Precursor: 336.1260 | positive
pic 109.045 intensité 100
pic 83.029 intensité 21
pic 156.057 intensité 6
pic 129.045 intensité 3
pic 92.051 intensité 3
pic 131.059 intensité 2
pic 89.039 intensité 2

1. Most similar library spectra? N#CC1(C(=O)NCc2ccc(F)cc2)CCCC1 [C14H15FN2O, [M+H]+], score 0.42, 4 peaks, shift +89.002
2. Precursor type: [M+H]+
3. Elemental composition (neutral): C18H14FN5O
4. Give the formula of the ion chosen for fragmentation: C18H15FN5O+
5. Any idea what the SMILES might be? n1cc(C#N)c(N)n1-c1ccc(C(=O)NCc2ccc(F)cc2)cc1
6. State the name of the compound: 4-(5-amino-4-cyano-1H-pyrazol-1-yl)-N-[(4-fluorophenyl)methyl]benzamide
7. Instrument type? Bruker timsTOF Pro 2
8. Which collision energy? 60 eV
9. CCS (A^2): 195.9
